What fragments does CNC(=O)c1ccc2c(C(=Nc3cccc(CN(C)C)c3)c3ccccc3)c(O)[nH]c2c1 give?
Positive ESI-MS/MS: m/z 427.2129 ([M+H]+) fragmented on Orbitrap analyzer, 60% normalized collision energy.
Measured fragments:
194.096 | 999 C14H12N+
219.092 | 952 C15H11N2+
325.133 | 919 C22H17N2O+
58.029 | 898 C2H4NO+
310.110 | 791 C21H14N2O+
297.139 | 659 C21H17N2+
280.112 | 595
222.092 | 571
204.081 | 531 C15H10N+
295.123 | 516 C21H15N2+
307.123 | 506 C22H15N2+
193.089 | 403 C14H11N+
323.118 | 339 C22H15N2O+
247.087 | 329 C16H11N2O+
324.125 | 261 C22H16N2O+
282.116 | 247 C20H14N2+
309.103 | 234 C21H13N2O+
296.131 | 229 C21H16N2+
279.111 | 214
220.076 | 210 C15H10NO+
